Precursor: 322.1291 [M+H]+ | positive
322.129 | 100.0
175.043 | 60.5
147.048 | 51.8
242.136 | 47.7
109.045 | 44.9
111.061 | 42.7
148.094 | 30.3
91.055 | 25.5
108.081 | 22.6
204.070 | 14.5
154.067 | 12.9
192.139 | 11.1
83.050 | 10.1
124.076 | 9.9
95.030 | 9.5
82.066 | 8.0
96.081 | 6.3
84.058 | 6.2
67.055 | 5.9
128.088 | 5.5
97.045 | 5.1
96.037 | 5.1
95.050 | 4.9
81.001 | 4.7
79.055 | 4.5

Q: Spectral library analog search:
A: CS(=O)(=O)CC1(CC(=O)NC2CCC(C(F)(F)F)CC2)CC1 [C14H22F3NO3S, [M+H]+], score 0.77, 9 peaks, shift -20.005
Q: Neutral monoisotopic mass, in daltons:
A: 321.1210
Q: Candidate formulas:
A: C17H15N5O2 (-2.3 ppm), C14H21F2NO3S (+2.5 ppm), C7H22ClFN7O2P (-8.4 ppm); 44 CHNOPSFCl formulas within 10 ppm
Q: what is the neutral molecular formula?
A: C14H21F2NO3S
Q: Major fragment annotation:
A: 242.136 C13H18F2NO+; 175.043 C7H11O3S+; 147.048 C6H11O2S+; 111.061 C7H8F+; 109.045 C7H6F+
Q: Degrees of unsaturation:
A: 4
Q: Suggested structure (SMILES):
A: CC12CCN(C(=O)CC3(CS(C)(=O)=O)CC3)CC1C2(F)F
Q: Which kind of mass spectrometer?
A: Bruker timsTOF Pro 2
Q: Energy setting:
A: stepped 20/40/60 eV
Q: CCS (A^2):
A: 167.4
